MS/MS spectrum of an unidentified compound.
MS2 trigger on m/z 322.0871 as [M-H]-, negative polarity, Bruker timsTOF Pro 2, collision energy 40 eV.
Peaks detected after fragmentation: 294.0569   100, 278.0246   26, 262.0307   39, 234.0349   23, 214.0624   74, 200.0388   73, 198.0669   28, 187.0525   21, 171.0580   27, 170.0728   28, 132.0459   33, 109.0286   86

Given [M-H]-, one obtains M = 322.0871 + 1.0073 = 323.0944 Da.
Elemental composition C14H17N3O4S (+1.2 ppm, RDBE 8), picked from 63 formulas within 10 ppm.
Reading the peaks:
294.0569 C12H12N3O4S-, loss of ethylene (C2H4)
278.0246 C11H8N3O4S-, loss of C3H8
262.0307 C11H8N3O3S-, loss of C3H8O
234.0349 C10H8N3O2S-, loss of C4H8O2
200.0388 C8H10NO3S-, loss of C6H6N2O
Rough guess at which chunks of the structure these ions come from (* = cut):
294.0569 *Oc1cncc(NS(=O)(=O)c2cc(C)ccc2OC)n1
200.0388 *NS(=O)(=O)c1cc(C)ccc1OC
This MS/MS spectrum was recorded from CCOc1cncc(NS(=O)(=O)c2cc(C)ccc2OC)n1, which has the formula C14H17N3O4S.
